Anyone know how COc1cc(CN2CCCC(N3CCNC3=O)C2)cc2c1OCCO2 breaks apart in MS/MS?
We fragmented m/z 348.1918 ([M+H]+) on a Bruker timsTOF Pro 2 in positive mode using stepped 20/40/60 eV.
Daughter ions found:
77.039=68 C6H5+; 79.054=21 C6H7+; 91.054=23 C7H7+; 92.026=20; 120.021=42; 136.052=21; 151.076=39 C9H11O2+; 153.055=58 C8H9O3+; 161.060=29 C10H9O2+; 179.071=999 C10H11O3+
348.192=344 C18H26N3O4+
CCS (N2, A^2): 183.2
